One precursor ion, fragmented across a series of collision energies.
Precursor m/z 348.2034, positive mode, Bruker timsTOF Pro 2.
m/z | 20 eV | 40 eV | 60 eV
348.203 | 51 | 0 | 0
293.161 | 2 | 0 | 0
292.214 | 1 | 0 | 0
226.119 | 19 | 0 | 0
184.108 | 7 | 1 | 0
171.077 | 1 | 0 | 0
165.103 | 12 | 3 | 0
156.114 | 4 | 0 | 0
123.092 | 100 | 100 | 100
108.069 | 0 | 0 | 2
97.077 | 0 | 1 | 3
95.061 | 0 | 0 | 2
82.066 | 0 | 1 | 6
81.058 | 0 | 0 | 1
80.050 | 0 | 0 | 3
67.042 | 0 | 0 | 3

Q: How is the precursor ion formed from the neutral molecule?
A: [M+H]+
Q: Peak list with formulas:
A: 226.119 C10H16N3O3+, 165.103 C9H13N2O+, 123.092 C7H11N2+
Q: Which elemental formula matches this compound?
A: C17H25N5O3
Q: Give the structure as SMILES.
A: CCc1noc(COC2CN(C(=O)CC(C)c3c(C)n[nH]c3C)C2)n1
